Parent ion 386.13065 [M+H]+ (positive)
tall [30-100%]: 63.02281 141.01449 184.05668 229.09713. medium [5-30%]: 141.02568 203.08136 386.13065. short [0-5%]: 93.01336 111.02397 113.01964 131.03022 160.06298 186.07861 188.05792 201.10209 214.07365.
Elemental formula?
C20H17F2N3O3
Putative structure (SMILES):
COc1ccc(-c2ccc(=O)n(CCNC(=O)c3c(F)cccc3F)n2)cc1
MS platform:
Orbitrap ID-X, MSn scans merged into one pseudo-MS2
Collision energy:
stepped or merged NCE 20/30/40/60
